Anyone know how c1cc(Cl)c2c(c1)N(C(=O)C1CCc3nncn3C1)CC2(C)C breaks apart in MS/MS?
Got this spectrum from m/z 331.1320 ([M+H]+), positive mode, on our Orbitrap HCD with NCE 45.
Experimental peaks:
- Abundant (>30%): 194.0727 [C11H13ClN+]
- Less abundant (5-30%): 122.0711 [C6H8N3+], 150.0659 [C7H8N3O+], 166.0413 [C9H9ClN+], 193.0886 [C14H11N+], 208.1119 [C15H14N+], 331.1313 [C17H20ClN4O+]
